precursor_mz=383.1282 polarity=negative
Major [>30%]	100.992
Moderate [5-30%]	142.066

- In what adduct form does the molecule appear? [M-H]-
- Elemental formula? C20H21ClN4O2
- Output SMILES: O=C(Cc1ccc2cccnc2c1)NC1CC(Cn2cc(Cl)cn2)CC1O
- Instrument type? Bruker timsTOF Pro 2
- Collision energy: 60 eV
- Collision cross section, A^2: 201.3
